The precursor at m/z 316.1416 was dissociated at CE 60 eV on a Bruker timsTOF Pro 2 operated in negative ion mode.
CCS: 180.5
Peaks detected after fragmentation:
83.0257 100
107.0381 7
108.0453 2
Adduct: [M-H]-
Formula: C15H19N5O3
Precursor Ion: C15H18N5O3-
Fragments: 83.0257 C3H3N2O-
Rdbe: 9
Groups: amide, tertiary amine, pyridine, piperazine
Smiles: Cc1nc(CN2CCN(C(=O)c3cncc(C)c3O)CC2)no1
Name: 3-methyl-5-{4-[(5-methyl-1,2,4-oxadiazol-3-yl)methyl]piperazine-1-carbonyl}pyridin-4-ol
